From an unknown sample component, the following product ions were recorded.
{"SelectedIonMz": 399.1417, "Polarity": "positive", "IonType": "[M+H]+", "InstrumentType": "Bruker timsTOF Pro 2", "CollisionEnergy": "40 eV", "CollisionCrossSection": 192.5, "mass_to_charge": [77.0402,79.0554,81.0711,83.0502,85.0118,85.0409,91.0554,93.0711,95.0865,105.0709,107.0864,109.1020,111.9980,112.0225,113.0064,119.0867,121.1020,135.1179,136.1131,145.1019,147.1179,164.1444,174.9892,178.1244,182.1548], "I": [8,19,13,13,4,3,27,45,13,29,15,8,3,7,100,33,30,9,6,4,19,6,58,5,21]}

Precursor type [M+H]+; M(neutral) = 399.1417 - 1.0073 = 398.1344 Da.
Q: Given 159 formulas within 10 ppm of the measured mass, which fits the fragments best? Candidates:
C13H21F3N6O3S -0.9 ppm, 100%
C16H20F2N6O2S +1.9 ppm, 100%
C18H26N2O4S2 +2.6 ppm, 100%
Candidate C18H26N2O4S2 preferred (+2.6 ppm, RDBE 7); candidates such as C13H21F3N6O3S achieve the same coverage only with more heteroatom kinds.
Peak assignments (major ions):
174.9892 C6H7O2S2+, loss of C12H20N2O2
121.1020 C9H13+, loss of C9H14N2O4S2
119.0867 C9H11+, loss of C9H16N2O4S2
105.0709 C8H9+, loss of C10H18N2O4S2
93.0711 C7H9+, loss of C11H18N2O4S2
Pretty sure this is CS(=O)(=O)c1ccc(CNC(=O)N2CC3(CCC3)C2C2CCOCC2)s1 - formula checks out as C18H26N2O4S2.
No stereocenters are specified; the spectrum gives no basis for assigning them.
